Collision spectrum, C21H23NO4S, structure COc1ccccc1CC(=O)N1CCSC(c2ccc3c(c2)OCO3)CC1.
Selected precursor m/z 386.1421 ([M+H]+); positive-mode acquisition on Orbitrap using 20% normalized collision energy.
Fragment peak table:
90.0369	6	C3H8NS+
131.0489	17	C9H7O+
149.0595	3	C9H9O2+
161.0596	100	C10H9O2+
178.0862	10	C10H12NO2+
204.1021	7	C12H14NO2+
238.0900	51	C12H16NO2S+
386.1428	7	C21H24NO4S+
